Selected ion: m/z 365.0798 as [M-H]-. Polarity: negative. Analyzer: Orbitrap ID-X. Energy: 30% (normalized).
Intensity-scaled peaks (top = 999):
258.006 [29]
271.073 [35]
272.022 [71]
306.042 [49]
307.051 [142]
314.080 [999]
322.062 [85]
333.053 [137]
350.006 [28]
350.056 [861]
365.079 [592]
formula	C19H15ClN4O2
class	Pyridoindoles
groups	amide; methoxy; benzene ring; pyridine; indole; aryl chloride
smiles	COc1c(Cl)cc2c([nH]c3cnccc32)c1NC(=O)c1cccnc1C
